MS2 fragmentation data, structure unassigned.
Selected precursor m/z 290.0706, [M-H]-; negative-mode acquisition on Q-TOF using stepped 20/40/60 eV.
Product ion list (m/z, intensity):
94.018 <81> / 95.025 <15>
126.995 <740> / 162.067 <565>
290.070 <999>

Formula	C14H14ClN3O2
Smiles	c1cc(Cl)cc(OC2CCN(C(=O)c3cn[nH]c3)C2)c1
